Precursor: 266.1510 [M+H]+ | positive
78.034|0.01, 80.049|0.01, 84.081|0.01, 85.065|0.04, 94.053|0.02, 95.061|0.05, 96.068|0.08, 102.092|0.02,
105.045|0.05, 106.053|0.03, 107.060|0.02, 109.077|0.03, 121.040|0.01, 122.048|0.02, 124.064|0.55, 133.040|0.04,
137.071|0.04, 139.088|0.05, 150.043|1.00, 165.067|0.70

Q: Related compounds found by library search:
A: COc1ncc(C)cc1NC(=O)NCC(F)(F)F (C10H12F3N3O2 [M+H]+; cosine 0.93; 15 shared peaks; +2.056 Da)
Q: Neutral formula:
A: C13H19N3O3
Q: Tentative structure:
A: n1cc(C)cc(NC(=O)NCC2CCCO2)c1OC
Q: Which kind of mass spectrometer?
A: Bruker timsTOF Pro 2
Q: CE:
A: 40 eV
Q: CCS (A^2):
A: 162.9
